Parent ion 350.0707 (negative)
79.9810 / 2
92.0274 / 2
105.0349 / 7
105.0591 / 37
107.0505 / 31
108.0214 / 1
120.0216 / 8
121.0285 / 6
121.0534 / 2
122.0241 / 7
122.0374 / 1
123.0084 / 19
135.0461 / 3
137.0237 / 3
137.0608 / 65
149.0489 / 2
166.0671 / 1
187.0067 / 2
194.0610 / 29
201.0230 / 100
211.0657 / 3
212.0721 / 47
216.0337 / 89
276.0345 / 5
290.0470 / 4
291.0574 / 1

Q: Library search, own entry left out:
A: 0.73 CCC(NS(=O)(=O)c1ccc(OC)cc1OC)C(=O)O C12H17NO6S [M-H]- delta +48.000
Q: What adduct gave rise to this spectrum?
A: [M-H]-
Q: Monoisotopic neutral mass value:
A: 351.0777
Q: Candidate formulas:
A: C16H17NO6S (+0.9 ppm), C11H18ClF4N3OS (-4.4 ppm), C25H9N3 (-4.8 ppm), C14H14FN5O3S (-6.2 ppm); 102 CHNOPSFCl formulas within 10 ppm
Q: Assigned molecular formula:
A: C16H17NO6S
Q: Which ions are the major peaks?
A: 216.0337 C8H10NO4S-, 201.0230 C8H9O4S-, 137.0608 C8H9O2-, 121.0285 C7H5O2-, 120.0216 C7H4O2-, 107.0505 C7H7O-, 105.0591 C7H7N-, 105.0349 C7H5O-
Q: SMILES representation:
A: COc1ccc(OC)c(S(=O)(=O)Nc2cccc(C(=O)O)c2C)c1
Q: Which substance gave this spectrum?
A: 3-(2,5-dimethoxybenzenesulfonamido)-2-methylbenzoic acid
Q: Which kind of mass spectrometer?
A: Bruker timsTOF Pro 2
Q: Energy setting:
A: 40 eV
Q: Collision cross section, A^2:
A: 177.3
